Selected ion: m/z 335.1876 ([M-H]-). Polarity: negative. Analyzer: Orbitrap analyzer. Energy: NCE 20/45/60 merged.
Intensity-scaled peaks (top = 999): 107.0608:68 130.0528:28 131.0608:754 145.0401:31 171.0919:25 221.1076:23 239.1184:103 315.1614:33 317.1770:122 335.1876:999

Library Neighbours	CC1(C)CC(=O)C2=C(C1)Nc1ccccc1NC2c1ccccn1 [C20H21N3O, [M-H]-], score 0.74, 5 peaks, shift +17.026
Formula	C20H24N4O
Fragments	317.1770 C20H21N4-; 239.1184 C15H15N2O-; 131.0608 C8H7N2-
Smiles	Cc1c(C2Nc3ccccc3NC3=C2C(=O)CC(C)(C)C3)cnn1C
